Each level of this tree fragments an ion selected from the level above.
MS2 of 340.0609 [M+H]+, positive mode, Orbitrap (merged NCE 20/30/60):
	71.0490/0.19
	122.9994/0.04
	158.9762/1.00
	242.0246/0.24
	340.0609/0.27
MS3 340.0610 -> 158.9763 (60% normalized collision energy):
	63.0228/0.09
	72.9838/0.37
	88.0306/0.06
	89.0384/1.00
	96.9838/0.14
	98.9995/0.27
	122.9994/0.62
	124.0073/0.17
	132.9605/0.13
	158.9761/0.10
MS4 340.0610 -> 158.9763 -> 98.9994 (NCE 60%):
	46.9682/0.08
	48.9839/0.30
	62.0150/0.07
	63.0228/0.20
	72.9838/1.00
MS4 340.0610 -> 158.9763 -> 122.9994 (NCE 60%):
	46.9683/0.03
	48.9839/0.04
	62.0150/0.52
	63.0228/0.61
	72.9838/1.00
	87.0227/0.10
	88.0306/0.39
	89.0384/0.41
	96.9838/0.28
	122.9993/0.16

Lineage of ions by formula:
C15H16Cl2N3O2+ -(C8H11N3O2)-> C7H5Cl2+ -(C2HCl)-> C5H4Cl+
C15H16Cl2N3O2+ -(C8H11N3O2)-> C7H5Cl2+ -(ClH)-> C7H4Cl+
Formula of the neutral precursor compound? C15H15Cl2N3O2. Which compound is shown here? N-[1-(3,4-dichlorobenzyl)-1H-pyrazol-4-yl]tetrahydro-2-furancarboxamide. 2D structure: N(C(=O)C1CCCO1)c1cnn(Cc2ccc(Cl)c(Cl)c2)c1.
